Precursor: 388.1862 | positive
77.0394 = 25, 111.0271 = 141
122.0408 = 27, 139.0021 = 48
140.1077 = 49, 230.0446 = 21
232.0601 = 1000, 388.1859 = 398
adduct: [M+H]+
neutral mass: 387.1781
candidate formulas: C21H26FN3OS (+2.2 ppm), C21H29N3S2 (-3.5 ppm), C17H32ClF2NO2S (-5.5 ppm); 80 CHNOPSFCl formulas within 10 ppm
formula: C21H26FN3OS
fragments: 232.0601 C13H11FNS+, 140.1077 C8H14NO+
smiles: CN1CCC(CC(=O)NC2CCCc3nc(-c4ccc(F)cc4)sc32)CC1
instrument: Bruker timsTOF Pro 2
collision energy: 20/40/60 eV combined
ccs: 198.0
